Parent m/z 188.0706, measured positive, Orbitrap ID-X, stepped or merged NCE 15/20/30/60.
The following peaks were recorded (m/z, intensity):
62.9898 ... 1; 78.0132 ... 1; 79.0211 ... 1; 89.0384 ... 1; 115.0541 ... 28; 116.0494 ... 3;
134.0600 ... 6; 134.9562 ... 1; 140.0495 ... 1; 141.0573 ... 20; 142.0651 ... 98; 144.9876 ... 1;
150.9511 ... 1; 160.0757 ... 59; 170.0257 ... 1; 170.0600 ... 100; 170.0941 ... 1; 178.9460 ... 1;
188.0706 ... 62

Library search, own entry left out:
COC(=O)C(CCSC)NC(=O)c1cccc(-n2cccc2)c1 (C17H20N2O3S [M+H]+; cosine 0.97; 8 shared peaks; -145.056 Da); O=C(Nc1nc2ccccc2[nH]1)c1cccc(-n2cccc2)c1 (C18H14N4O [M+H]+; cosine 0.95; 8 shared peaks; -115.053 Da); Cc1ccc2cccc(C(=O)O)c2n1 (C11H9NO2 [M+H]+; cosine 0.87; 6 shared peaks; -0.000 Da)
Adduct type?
[M+H]+
What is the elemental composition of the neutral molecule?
C11H9NO2
Assign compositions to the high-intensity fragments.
170.0600 C11H8NO+; 160.0757 C10H10NO+; 142.0651 C10H8N+; 141.0573 C10H7N+
Molecular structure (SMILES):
O=C(O)Cc1cccc2cccnc12
Name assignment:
Quinolin-8-yl-acetic acid
